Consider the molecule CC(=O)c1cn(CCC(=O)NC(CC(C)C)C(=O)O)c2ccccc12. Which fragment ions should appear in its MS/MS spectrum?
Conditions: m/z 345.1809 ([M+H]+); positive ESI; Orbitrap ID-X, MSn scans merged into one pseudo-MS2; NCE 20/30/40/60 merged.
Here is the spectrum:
S [above 30% of base peak]:
77.0384 [C6H5+] 86.0963 [C5H12N+] 130.0650 [C9H8N+] 172.0757 [C11H10NO+] 257.1647 [C16H21N2O+] 303.1705 [C17H23N2O3+]
M [5-30%]:
43.0177 [C2H3O+] 51.0229 [C4H3+] 95.0490 [C6H7O+] 103.0541 105.0446 132.1019 [C6H14NO2+] 214.0865 [C13H12NO2+] 299.1757 [C18H23N2O2+] 345.1810 [C19H25N2O4+]
W [below 5%]:
44.0494 [C2H6N+] 102.0463 128.0494 [C9H6N+] 154.0650 [C11H8N+] 285.1600 [C17H21N2O2+]
